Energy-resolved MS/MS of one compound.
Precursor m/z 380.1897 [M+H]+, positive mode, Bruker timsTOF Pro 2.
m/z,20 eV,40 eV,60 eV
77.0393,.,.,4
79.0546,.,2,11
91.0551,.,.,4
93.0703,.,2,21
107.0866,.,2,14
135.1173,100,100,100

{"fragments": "135.1173 C10H15+, 107.0866 C8H11+, 93.0703 C7H9+, 79.0546 C6H7+", "formula": "C20H29NO4S", "smiles": "COc1ccc(C)cc1S(=O)(=O)NCCOC12CC3CC(CC(C3)C1)C2"}
